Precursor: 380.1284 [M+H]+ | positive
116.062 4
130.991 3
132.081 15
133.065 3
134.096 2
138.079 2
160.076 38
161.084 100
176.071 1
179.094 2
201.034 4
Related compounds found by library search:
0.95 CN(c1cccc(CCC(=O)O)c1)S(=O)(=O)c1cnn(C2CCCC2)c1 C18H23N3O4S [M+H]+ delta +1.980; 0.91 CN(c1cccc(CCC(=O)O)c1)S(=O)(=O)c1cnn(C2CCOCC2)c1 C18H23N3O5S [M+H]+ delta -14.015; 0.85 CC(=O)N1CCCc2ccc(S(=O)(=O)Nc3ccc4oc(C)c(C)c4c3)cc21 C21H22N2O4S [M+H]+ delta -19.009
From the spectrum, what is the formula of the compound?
C17H21N3O5S
Which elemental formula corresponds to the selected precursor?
C17H22N3O5S+
Fragment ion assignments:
161.084 C10H11NO+; 160.076 C10H10NO+; 132.081 C9H10N+
Loss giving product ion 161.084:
C7H11N2O4S
Predicted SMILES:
CN(c1cccc(CCC(=O)O)c1)S(=O)(=O)c1cnn(C2CCOC2)c1
Instrument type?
Bruker timsTOF Pro 2
Collision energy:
40 eV
CCS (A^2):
182.2
